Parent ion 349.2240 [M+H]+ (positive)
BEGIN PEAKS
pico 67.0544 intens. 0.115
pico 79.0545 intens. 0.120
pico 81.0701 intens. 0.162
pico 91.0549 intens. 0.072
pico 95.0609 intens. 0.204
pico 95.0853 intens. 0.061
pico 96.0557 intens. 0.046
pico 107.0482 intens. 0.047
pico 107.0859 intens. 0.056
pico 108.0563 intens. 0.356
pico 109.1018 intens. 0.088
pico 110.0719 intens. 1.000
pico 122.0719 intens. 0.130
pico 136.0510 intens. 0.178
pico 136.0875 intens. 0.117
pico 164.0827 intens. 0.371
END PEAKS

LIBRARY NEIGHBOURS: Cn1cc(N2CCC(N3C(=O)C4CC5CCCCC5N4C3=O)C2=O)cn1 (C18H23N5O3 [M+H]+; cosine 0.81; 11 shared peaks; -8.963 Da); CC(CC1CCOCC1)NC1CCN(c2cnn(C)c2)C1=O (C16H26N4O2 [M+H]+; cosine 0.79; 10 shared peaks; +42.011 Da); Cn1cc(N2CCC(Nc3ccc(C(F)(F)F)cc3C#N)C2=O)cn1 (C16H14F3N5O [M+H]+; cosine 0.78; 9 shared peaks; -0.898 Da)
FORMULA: C18H28N4O3
FRAGMENTS: 164.0827 C8H10N3O+; 136.0510 C6H6N3O+; 110.0719 C5H8N3+; 108.0563 C5H6N3+; 95.0609 C5H7N2+
GROUPS: amide; lactam; pyrazole
SMILES: C1CC(NC(=O)CC2CCOC(C(C)C)C2)C(=O)N1c1cnn(C)c1
INSTRUMENT: Bruker timsTOF Pro 2
COLLISION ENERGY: 60 eV
CCS: 193.0
